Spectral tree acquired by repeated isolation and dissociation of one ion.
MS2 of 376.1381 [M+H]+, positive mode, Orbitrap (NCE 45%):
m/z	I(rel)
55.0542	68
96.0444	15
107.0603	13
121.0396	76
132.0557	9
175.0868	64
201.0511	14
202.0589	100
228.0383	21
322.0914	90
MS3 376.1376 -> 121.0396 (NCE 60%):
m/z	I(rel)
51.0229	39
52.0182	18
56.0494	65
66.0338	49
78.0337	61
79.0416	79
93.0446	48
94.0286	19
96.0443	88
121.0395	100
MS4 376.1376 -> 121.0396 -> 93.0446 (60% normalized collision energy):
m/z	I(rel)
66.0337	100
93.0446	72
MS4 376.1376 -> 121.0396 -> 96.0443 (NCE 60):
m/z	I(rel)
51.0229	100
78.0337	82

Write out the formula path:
C18H17F3N5O+ -(C12H12F3N3)-> C6H5N2O+ -(CO)-> C5H5N2+
formula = C18H16F3N5O
smiles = c12c(C(=O)N(CC3CC3)c3cccnc3)cncc1nc(C(F)(F)F)n2C
